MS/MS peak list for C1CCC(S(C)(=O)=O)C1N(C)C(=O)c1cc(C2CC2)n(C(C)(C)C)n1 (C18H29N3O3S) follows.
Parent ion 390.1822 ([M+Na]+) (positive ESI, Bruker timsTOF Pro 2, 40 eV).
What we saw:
Tall (over 30%): 200.0713 [C7H15NNaO2S+],390.1821 [C18H29N3NaO3S+],334.1193 [C14H21N3NaO3S+]
Medium (5 to 30%): 310.1868 [C17H25N3NaO+],254.1263 [C13H17N3NaO+],135.0552 [C7H7N2O+],232.1443 [C13H18N3O+],98.0961 [C6H12N+]
Short (up to 5%): 191.1165,311.1857,202.0699,335.1301
CCS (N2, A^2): 191.6
